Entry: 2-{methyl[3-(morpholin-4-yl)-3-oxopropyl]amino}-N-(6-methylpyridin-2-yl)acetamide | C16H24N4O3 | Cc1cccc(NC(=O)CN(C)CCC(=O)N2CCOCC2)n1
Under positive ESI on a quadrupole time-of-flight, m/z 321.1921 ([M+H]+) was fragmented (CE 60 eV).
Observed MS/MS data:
70.0297	6 [C3H4NO+]
88.0764	2 [C4H10NO+]
92.0502	52 [C6H6N+]
94.0658	3 [C6H8N+]
98.0610	4 [C5H8NO+]
100.0764	3 [C5H10NO+]
109.0771	4 [C6H9N2+]
114.0558	35 [C5H8NO2+]
114.0920	8 [C6H12NO+]
121.0768	100 [C7H9N2+]
135.0561	29 [C7H7N2O+]
142.0872	45 [C7H12NO2+]
149.0718	85 [C8H9N2O+]
